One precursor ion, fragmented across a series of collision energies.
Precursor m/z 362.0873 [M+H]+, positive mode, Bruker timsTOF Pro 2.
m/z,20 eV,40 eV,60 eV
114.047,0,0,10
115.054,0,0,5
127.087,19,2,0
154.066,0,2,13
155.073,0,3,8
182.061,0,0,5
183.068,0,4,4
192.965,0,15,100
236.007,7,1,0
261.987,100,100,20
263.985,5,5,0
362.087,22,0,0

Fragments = 261.987 C12H9BrNO+, 154.066 C11H8N+, 127.087 C6H11N2O+
Formula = C17H20BrN3O
Smiles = Cn1c(C(=O)N2CCC(CN)C2)ccc1-c1ccccc1Br
